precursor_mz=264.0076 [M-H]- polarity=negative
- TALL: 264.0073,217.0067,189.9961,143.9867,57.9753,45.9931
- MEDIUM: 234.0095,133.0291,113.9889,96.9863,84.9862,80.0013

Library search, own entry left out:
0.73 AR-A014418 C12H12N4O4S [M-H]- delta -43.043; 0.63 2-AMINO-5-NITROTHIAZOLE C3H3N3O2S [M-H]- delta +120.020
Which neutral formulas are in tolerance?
C13H3F4NO (-0.8 ppm), C5H7F4N3O3S (+1.7 ppm), C10H7N3O4S (-3.2 ppm), C16H2F3N (+3.6 ppm); 19 CHNOPSFCl formulas within 5 ppm
Provide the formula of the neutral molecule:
C10H7N3O4S
Identify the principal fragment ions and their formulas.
217.0067 C10H5N2O2S-, 143.9867 C3H2N3O2S-, 45.9931 NO2-
Does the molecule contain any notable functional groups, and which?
amide; phenol; nitro; benzene ring; thiazole
Q: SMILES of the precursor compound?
O=C(Nc1ncc([N+](=O)[O-])s1)c1ccccc1O
Identify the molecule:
Tizoxanide
MS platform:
Orbitrap ID-X, MSn scans merged into one pseudo-MS2
Collision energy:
merged NCE 20/30/40/60
